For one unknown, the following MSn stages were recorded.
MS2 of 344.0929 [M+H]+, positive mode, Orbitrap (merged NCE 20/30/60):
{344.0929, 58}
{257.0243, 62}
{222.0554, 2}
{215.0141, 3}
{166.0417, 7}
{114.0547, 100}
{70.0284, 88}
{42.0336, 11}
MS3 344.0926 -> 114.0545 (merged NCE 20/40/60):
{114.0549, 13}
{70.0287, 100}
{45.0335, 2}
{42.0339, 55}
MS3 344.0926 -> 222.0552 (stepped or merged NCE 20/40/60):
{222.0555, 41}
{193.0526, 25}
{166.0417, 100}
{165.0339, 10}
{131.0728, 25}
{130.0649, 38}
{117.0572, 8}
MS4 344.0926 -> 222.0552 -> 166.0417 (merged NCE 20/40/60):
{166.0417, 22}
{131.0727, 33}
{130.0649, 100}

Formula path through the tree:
C15H20Cl2N3O2+ -(C10H12Cl2N2)-> C5H8NO2+
- Proposed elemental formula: C15H19Cl2N3O2
- Suggested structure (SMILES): c1cc(Cl)c(Cl)cc1N1CCN(C(=O)N2CCOCC2)CC1
